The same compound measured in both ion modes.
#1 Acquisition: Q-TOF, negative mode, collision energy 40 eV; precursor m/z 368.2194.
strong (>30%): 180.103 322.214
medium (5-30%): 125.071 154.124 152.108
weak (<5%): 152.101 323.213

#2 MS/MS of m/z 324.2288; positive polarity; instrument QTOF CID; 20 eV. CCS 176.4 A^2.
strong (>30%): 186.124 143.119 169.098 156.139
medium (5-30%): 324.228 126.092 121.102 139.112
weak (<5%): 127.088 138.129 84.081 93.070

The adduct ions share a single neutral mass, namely 323.2212 from 368.2194 as [M+HCOO]-; 323.2215 from 324.2288 as [M+H]+.
{"formula": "C17H29N3O3", "fragments": "from the [M+HCOO]- precursor, 322.214 C17H28N3O3-; 180.103 C10H14NO2-; 154.124 C9H16NO-; 152.108 C9H14NO-; 125.071 C6H9N2O-", "smiles": "CC(=O)N1CCC(NC(=O)NC2(CO)CC3CCC2CC3)CC1"}
